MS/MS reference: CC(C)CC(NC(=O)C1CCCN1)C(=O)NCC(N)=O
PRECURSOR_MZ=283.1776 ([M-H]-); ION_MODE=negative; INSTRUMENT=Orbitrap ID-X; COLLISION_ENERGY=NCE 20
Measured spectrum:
'73.040','49'
'151.088','31'
'186.124','28'
'209.129','107'
'265.166','454'
'283.176','1000'
